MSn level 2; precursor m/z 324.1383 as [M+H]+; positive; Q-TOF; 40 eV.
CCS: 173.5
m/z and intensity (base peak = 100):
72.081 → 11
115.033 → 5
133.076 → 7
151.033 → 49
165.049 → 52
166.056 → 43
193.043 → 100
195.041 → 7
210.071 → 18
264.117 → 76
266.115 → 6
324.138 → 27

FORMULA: C15H21N3O3S
SMILES: CC(CC)(NC(=O)CCc1csc2nc(C)cn12)C(=O)OC
